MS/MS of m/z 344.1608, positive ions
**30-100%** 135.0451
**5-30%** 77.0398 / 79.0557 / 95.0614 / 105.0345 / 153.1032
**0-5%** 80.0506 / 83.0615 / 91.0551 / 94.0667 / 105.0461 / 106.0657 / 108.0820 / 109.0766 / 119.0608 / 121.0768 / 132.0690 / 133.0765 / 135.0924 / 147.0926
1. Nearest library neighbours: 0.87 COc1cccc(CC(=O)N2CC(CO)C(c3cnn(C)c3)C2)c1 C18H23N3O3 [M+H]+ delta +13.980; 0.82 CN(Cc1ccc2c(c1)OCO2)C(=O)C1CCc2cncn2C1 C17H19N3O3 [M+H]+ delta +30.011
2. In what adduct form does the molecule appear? [M+H]+
3. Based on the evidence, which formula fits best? C18H21N3O4
4. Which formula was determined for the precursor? C18H22N3O4+
5. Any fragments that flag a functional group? 135.0451 = methylenedioxybenzyl or methoxybenzoyl; 77.0398 = phenyl
6. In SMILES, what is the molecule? Cn1cc(C2CN(C(=O)Cc3ccc4c(c3)OCO4)CC2CO)cn1
7. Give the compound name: 2-(1,3-dioxaindan-5-yl)-1-[(3S,4R)-3-(hydroxymethyl)-4-(1-methyl-1H-pyrazol-4-yl)pyrrolidin-1-yl]ethan-1-one
8. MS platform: Bruker timsTOF Pro 2
9. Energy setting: 60 eV
10. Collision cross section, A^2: 186.6
